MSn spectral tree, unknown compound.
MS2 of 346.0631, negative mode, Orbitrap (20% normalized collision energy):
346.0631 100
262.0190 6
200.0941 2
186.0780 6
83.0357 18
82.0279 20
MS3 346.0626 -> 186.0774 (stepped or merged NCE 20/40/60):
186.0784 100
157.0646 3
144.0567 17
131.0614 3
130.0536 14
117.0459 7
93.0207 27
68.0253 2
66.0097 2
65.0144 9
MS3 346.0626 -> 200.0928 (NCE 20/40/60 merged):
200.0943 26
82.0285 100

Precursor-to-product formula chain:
C16H14Cl2N5- -(C7H6Cl2)-> C9H8N5-
C16H14Cl2N5- -(C6H4Cl2)-> C10H10N5-
Q: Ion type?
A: [M-H]-
Q: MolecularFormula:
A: C16H15Cl2N5
Q: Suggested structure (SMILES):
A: Clc1cccc(Cl)c1CNc1ccc(CNc2ncn[nH]2)cc1
